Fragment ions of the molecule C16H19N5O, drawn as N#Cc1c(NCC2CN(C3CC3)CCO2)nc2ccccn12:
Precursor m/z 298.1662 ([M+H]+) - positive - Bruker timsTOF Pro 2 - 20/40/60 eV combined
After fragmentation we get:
pico 298.167 intens. 100 = C16H20N5O+
pico 171.067 intens. 53 = C9H7N4+
pico 140.108 intens. 40 = C8H14NO+
pico 144.056 intens. 13 = C8H6N3+
pico 197.083 intens. 12 = C11H9N4+
pico 215.093 intens. 11 = C11H11N4O+
pico 143.049 intens. 11
pico 114.092 intens. 8 = C6H12NO+
pico 78.034 intens. 8 = C5H4N+
pico 227.093 intens. 8 = C12H11N4O+
pico 128.108 intens. 6 = C7H14NO+
pico 84.081 intens. 5 = C5H10N+
CCS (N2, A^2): 168.6
